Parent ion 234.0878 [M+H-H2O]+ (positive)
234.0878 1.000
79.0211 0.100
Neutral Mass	251.0906
Formula	C11H13N3O4
Instrument	Orbitrap ID-X
Collision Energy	NCE 20%
